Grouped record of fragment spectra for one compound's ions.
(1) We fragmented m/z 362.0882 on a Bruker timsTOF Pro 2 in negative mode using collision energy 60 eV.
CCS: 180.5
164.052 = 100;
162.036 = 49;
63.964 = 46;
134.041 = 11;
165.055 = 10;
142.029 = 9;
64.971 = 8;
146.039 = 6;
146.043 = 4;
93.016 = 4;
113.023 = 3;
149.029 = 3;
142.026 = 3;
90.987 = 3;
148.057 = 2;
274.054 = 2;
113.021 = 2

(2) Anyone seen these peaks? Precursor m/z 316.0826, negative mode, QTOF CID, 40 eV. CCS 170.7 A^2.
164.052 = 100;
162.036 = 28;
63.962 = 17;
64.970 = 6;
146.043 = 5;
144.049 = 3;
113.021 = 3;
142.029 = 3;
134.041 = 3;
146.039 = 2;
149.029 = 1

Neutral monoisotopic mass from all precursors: 317.0900 from 362.0882 as [M+HCOO]-, 317.0899 from 316.0826 as [M-H]-.
Give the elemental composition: C14H17F2NO3S
Which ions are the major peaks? from the [M+HCOO]- precursor, 164.052 C9H7FNO-; 162.036 C9H5FNO-; 142.029 C9H4NO-; 134.041 C8H5FN-; 63.964 O2S-
Annotation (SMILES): c1cc(F)c(CCC(=O)NCC2CCS(=O)(=O)C2)cc1F
